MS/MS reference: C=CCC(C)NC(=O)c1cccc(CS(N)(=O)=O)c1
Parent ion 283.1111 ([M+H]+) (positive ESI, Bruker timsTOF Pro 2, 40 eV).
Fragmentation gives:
#1 productMz 77.0395, i 41, ann C6H5+
#2 productMz 79.0546, i 52, ann C6H7+
#3 productMz 89.0392, i 121, ann C7H5+
#4 productMz 90.0469, i 339, ann C7H6+
#5 productMz 91.0549, i 605, ann C7H7+
#6 productMz 106.0659, i 168, ann C7H8N+
#7 productMz 115.0550, i 91
#8 productMz 116.0625, i 53
#9 productMz 117.0706, i 267
#10 productMz 118.0423, i 1000, ann C8H6O+
#11 productMz 129.0706, i 31
#12 productMz 131.0863, i 56
#13 productMz 134.0608, i 642, ann C8H8NO+
#14 productMz 135.0449, i 51
#15 productMz 159.0810, i 115, ann C11H11O+
#16 productMz 198.0230, i 823, ann C8H8NO3S+
CCS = 166.0
